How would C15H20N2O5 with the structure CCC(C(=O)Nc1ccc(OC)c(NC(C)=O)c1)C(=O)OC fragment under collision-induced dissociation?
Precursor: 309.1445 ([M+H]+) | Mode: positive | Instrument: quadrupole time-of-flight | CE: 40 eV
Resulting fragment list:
intense: 124.064 139.087 207.077. moderate: 137.072 179.082 191.046 192.053 206.069.
CCS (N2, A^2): 173.4
